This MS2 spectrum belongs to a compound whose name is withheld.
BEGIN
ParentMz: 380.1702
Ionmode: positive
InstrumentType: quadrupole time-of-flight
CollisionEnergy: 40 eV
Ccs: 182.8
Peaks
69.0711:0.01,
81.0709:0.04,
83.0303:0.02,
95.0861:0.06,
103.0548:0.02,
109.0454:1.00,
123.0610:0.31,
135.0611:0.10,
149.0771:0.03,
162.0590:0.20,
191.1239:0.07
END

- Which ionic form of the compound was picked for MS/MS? [M+H]+
- From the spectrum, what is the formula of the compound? C20H26FNO3S
- Translate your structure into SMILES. C(=O)(N1CC2CCS(=O)(=O)C2C1)C1(Cc2cccc(F)c2)CCCCC1
